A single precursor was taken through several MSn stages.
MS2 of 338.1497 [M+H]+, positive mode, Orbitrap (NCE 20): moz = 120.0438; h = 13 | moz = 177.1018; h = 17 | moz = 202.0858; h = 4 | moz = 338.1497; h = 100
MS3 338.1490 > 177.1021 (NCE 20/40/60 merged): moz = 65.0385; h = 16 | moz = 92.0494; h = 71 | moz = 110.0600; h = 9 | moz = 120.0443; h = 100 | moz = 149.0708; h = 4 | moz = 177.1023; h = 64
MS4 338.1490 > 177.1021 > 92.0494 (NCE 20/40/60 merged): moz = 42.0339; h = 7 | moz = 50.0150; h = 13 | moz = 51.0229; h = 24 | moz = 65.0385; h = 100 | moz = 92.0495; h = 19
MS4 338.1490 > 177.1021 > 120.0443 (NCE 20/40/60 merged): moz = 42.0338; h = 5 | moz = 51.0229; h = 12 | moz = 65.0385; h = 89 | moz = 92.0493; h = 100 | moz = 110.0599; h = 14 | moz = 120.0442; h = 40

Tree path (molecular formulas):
C19H20N3O3+ -(C9H7NO2)-> C10H13N2O+ -(C4H7NO)-> C6H6N+
C19H20N3O3+ -(C9H7NO2)-> C10H13N2O+ -(C3H7N)-> C7H6NO+
FORMULA	C19H19N3O3
SMILES	Cc1ccc(C(=O)NCCCNc2cc(=O)oc3ccccc23)cn1
